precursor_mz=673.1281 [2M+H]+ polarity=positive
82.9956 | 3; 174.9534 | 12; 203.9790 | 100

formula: C15H16N2O3S2
smiles: CNS(=O)(=O)c1csc(C(=O)NC2(c3ccccc3)CC2)c1
name: 4-(methylsulfamoyl)-N-(1-phenylcyclopropyl)thiophene-2-carboxamide
instrument: Bruker timsTOF Pro 2
collision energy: 60 eV
ccs: 243.5
